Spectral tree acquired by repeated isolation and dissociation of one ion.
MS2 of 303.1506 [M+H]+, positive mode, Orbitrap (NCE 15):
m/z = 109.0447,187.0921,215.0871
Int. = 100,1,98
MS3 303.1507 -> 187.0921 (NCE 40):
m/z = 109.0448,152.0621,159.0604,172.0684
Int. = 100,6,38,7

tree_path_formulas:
C17H20FN2O2+ -(C4H8N2O2)-> C13H12F+
- Formula: C17H19FN2O2
- Any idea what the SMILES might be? CC(NCc1ccc(OCc2ccccc2F)cc1)C(N)=O
- Which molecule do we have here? Priralfinamide
